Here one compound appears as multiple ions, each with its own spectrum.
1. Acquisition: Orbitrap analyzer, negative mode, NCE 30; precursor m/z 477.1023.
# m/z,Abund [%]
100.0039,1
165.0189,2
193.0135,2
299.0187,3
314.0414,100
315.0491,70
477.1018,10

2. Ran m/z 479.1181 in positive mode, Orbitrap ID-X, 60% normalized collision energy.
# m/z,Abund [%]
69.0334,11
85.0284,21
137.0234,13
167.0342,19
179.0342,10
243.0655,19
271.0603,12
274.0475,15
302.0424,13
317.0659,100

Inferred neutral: 478.1096 from 477.1023 as [M-H]-, 478.1108 from 479.1181 as [M+H]+
Q: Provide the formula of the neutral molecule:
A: C22H22O12
Q: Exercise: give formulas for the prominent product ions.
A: from the [M-H]- precursor, 315.0491 C16H11O7-; 314.0414 C16H10O7-
Q: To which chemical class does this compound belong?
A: Flavonoids / Flavonoid glycosides
Q: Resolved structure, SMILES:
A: c1(OC)cc(O)c2c(=O)c(OC3OC(CO)C(O)C(O)C3O)c(-c3ccc(O)c(O)c3)oc2c1
Q: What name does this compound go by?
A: Rhamnetin 3-O-
